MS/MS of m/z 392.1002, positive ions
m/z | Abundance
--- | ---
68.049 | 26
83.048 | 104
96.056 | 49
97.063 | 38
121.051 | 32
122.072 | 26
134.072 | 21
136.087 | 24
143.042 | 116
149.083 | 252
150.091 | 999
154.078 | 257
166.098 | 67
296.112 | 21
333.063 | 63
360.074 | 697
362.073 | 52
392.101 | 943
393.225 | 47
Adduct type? [M+H]+. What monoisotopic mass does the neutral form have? 391.0926. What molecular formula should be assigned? C14H16F3N5O3S. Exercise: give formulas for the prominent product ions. 360.074 C13H13F3N5O2S+, 166.098 C8H12N3O+, 121.051 C5H5N4+, 96.056 C4H6N3+. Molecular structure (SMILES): COCc1nc2n(n1)CCCC2NS(=O)(=O)c1ccc(C(F)(F)F)nc1. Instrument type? Bruker timsTOF Pro 2. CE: stepped 20/40/60 eV. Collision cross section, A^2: 186.4.
